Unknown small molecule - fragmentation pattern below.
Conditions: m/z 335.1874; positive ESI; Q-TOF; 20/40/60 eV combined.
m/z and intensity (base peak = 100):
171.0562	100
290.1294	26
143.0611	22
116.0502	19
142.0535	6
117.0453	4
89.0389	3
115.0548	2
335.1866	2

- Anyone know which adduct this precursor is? [M+H]+
- Neutral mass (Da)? 334.1794
- What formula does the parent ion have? C20H23N4O+
- Which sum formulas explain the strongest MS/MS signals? 290.1294 C18H16N3O+, 171.0562 C10H7N2O+, 143.0611 C9H7N2+, 142.0535 C9H6N2+, 116.0502 C8H6N+
- The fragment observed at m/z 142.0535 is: C9H6N2+
- Provide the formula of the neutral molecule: C20H22N4O
- Key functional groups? amide; tertiary amine; benzene ring; pyrazole
- Please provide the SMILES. CN(C)C(CNC(=O)c1ccc(-n2cccn2)cc1)c1ccccc1
